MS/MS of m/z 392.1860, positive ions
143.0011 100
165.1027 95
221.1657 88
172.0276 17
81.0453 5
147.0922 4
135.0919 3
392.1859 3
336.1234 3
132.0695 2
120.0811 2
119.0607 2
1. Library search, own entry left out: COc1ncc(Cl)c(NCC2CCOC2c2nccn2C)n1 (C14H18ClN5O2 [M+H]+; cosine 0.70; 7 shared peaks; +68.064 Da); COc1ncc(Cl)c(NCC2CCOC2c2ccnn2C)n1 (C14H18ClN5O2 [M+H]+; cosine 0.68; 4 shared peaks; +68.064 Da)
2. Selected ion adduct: [M+H]+
3. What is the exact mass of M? 391.1775
4. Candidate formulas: C11H28Cl2FN9O (+2.4 ppm), C19H26ClN5O2 (+3.1 ppm), C13H31Cl2N5O4 (+8.7 ppm); 85 CHNOPSFCl formulas within 10 ppm
5. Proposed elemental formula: C19H26ClN5O2
6. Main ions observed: 221.1657 C13H21N2O+, 165.1027 C9H13N2O+, 143.0011 C5H4ClN2O+
7. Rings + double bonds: 9
8. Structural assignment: Cn1cc(Cl)c(C(=O)N2CC3(CCOCC3)C2c2cnn(C(C)(C)C)c2)n1
9. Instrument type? Bruker timsTOF Pro 2
10. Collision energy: stepped 20/40/60 eV
11. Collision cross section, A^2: 198.2
